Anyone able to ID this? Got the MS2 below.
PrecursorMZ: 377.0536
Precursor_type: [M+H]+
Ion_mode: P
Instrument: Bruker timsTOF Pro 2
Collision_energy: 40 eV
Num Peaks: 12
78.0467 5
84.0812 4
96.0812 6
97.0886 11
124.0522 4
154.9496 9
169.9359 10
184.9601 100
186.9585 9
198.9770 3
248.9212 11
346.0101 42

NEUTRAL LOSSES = CH5N (methylamine) to 346.0101
FORMULA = C14H21BrN2O3S
SMILES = CNCC1CCN(S(=O)(=O)c2cc(OC)ccc2Br)CC1
